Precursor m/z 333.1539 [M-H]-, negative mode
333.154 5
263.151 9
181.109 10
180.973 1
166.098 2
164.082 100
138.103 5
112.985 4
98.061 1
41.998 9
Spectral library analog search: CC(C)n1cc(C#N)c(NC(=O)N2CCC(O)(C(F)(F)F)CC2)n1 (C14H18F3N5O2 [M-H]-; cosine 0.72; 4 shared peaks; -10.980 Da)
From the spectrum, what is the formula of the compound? C14H21F3N4O2
Note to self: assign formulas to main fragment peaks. 181.109 C8H13N4O-, 164.082 C8H10N3O-, 41.998 CNO-
Which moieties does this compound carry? alcohol, urea, piperidine, pyrazole, trifluoromethyl
Suggested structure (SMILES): Cc1cc(CC(C)NC(=O)N2CCC(O)(C(F)(F)F)CC2)n[nH]1
Instrument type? Orbitrap ID-X
Which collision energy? NCE 20%
